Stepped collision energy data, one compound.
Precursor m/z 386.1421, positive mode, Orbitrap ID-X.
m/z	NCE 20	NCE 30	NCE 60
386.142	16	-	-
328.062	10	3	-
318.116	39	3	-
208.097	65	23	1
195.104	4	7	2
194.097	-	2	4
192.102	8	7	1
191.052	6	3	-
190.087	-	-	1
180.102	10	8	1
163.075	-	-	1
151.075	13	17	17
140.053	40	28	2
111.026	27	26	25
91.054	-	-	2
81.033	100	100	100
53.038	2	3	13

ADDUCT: [M+H]+
FORMULA: C21H23NO4S
SMILES: COc1ccc(CC(=O)N(CCc2cccs2)Cc2ccco2)cc1OC
